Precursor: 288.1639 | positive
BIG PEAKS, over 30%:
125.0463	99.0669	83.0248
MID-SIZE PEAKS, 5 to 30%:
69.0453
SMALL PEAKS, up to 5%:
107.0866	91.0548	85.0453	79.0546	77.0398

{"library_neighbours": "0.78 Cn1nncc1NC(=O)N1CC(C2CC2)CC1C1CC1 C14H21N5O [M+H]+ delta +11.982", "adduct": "[M+H]+", "candidate_formulas": "C14H23ClFN3 (+0.6 ppm), C9H20F3N5O2 (-1.0 ppm), C10H24F2N3O2P (-2.8 ppm), C12H19F2N5O (+3.0 ppm), C11H24ClF2N3O (-3.4 ppm); 12 CHNOPSFCl formulas within 10 ppm", "formula": "C12H19F2N5O", "rdbe": "5", "smiles": "Cn1nncc1NC(=O)NCCC1CCC(F)(F)CC1", "instrument": "Bruker timsTOF Pro 2", "collision_energy": "60 eV", "ccs": "173.7"}
